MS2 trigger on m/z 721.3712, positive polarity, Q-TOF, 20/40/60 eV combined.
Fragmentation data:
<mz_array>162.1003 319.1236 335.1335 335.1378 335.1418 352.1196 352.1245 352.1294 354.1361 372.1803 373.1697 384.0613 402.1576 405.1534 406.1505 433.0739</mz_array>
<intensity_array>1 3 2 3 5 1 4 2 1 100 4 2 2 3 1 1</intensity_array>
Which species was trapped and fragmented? [2M+Na]+
Neutral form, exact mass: 349.1903
Formula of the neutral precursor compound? C20H23N5O
SMILES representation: O=C(CCc1c[nH]c2ccccc12)NC1CCN(c2ncccn2)CC1
